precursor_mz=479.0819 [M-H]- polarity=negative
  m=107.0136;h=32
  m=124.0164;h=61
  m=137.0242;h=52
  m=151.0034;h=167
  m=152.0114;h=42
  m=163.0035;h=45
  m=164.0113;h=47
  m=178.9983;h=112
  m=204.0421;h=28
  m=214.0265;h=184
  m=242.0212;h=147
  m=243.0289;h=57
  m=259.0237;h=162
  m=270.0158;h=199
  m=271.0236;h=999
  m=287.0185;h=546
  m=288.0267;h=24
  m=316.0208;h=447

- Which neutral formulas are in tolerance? C21H20O13 (-2.5 ppm), C17H21F5O8S (+3.0 ppm), C19H18F6N4S2 (+3.1 ppm), C13H22ClFN4O12 (-3.1 ppm), C19H18F5N2O5P (+3.8 ppm); 246 CHNOPSFCl formulas within 5 ppm
- Formula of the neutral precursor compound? C21H20O13
- Main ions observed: 316.0208 C15H8O8-; 287.0185 C14H7O7-; 271.0236 C14H7O6-
- Do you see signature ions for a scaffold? 151.0034 = flavonoid A-ring RDA ion (1,3A-)
- Chemical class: Flavonoids / Flavonoid glycosides
- Biosynthetic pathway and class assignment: Shikimates and Phenylpropanoids / Flavonoids / Flavonols
- Chemical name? myricetin-3-O-hexoside
- What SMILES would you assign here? O=c1c(OC2OC(CO)C(O)C(O)C2O)c(-c2cc(O)c(O)c(O)c2)oc2cc(O)cc(O)c12
- Which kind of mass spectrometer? Orbitrap ID-X
- Which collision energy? NCE 60
